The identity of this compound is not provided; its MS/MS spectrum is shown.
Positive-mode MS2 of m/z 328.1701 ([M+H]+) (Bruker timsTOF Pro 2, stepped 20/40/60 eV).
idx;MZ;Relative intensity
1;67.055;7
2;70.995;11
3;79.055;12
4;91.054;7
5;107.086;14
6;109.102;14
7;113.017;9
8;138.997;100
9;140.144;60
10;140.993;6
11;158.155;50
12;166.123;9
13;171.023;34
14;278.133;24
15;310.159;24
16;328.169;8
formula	C15H25N3O3S
smiles	c1(COC)csc(NC(=O)N(C)CC2(O)CCCCCC2)n1
